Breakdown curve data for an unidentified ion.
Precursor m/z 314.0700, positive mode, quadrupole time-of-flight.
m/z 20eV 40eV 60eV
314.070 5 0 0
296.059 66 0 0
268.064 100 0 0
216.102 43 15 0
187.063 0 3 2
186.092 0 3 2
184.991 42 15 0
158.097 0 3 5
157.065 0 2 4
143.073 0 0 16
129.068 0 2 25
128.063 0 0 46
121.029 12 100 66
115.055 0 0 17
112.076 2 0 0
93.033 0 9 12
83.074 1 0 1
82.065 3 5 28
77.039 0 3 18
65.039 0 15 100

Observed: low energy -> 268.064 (C12H14NO4S+) base peak; high energy -> 65.039 (C5H5+) base peak.
Adduct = [M+H]+
Formula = C13H15NO6S
Smiles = CC1CN(S(=O)(=O)c2cccc3c2OCO3)CC1C(=O)O
